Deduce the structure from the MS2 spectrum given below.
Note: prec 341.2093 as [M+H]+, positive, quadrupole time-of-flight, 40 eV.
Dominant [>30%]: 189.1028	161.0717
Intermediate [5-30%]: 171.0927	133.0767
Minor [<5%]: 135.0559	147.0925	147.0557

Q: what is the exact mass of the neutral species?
340.2012
Formula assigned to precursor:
C18H25N6O+
Molecular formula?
C18H24N6O
Structure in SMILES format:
O=C(c1cccnc1N1CCCCC1)N1CCCC(n2ccnn2)C1
